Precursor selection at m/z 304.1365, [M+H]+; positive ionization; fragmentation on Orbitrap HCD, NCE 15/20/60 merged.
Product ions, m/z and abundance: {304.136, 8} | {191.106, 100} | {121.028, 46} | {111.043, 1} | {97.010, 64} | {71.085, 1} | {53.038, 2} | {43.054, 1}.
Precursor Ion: C17H22NO2S+
Formula: C17H21NO2S
Rdbe: 8
Groups: amide, benzene ring, thiophene
Smiles: CC(C)CCOc1ccc(C(=O)NCc2cccs2)cc1
